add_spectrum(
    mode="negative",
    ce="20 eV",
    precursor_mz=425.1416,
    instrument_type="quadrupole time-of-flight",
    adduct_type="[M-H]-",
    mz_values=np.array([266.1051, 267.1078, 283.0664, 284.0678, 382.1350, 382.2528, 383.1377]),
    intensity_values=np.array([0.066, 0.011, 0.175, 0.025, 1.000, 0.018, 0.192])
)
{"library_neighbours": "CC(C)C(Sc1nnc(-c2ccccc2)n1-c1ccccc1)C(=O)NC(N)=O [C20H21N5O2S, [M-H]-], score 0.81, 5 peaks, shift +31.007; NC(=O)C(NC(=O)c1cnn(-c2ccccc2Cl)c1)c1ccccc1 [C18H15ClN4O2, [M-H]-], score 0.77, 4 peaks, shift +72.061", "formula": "C20H22N6O3S", "fragments": "382.1350 C19H20N5O2S-, 283.0664 C14H11N4OS-", "smiles": "COc1ccc(-n2c(SC(C(=O)NC(N)=O)C(C)C)nnc2-c2ccncc2)cc1"}
